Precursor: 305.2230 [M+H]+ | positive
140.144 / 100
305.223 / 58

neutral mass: 304.2151
formula: C18H28N2O2
fragments: 140.144 C9H18N+
name: N-{[3-(hydroxymethyl)phenyl]methyl}-3-methyl-2-(piperidin-1-yl)butanamide
smiles: CC(C)C(C(=O)NCc1cccc(CO)c1)N1CCCCC1
instrument: Bruker timsTOF Pro 2
collision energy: 20 eV
ccs: 176.5
